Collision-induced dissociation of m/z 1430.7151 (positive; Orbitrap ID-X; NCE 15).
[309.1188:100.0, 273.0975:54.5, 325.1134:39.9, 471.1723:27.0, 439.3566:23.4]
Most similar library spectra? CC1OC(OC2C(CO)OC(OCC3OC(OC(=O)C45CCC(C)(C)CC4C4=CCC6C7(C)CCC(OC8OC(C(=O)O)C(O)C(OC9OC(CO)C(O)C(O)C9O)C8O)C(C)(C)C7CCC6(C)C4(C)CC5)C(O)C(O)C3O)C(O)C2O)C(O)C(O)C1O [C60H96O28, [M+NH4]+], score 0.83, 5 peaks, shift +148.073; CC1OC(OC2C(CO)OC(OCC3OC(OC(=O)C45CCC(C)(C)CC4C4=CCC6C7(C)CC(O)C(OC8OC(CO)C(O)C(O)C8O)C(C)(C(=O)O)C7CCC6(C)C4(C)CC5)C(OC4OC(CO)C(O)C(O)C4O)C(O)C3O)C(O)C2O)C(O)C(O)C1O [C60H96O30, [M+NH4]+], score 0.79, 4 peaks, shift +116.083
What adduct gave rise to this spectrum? [M+NH4]+
How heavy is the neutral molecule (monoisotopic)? 1412.6824
Top-ranked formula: C66H108O32
Chemotaxonomic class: Prenol lipids / Terpene glycosides
What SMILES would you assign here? CC1OC(OC2C(CO)OC(OCC3OC(OC(=O)C45CCC(C)(C)CC4C4=CCC6C7(C)CCC(OC8OC(CO)C(O)C(OC9OC(CO)C(O)C(O)C9O)C8O)C(C)(C)C7CCC6(C)C4(C)CC5)C(O)C(O)C3O)C(O)C2O)C(O)C(O)C1OC1OC(CO)C(O)C(O)C1O
